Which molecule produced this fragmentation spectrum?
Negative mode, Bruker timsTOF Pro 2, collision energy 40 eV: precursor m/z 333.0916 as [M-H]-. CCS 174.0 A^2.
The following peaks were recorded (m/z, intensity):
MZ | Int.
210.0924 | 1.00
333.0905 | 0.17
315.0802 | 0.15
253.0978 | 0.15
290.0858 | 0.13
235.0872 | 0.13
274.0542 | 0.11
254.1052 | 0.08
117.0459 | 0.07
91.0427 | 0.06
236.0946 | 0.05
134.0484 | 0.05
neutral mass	334.0987
precursor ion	C16H17N2O4S-
fragments	315.0802 C16H15N2O3S-, 290.0858 C15H16NO3S-, 274.0542 C14H12NO3S-, 117.0459 C7H5N2-, 91.0427 C6H5N-
neutral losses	H2O (water) to 315.0802, CHNO (isocyanic acid) to 290.0858
formula	C16H18N2O4S
rdbe	9
groups	amide; methoxy; aniline nitrogen; sulfonamide; benzene ring
smiles	c1cccc(NS(=O)(=O)c2cc(CC)ccc2OC)c1C(N)=O
